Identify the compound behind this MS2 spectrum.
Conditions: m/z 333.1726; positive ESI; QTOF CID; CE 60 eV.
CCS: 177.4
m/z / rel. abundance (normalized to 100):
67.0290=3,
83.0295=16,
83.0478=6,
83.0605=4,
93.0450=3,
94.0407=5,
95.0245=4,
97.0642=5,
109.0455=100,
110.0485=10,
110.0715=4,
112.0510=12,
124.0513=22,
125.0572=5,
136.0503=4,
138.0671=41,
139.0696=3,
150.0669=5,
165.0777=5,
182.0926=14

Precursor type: [M+H]+
MolecularFormula: C17H21FN4O2
Annotated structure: OCCOc1cncc(N2CCN(Cc3cccc(F)c3)CC2)n1
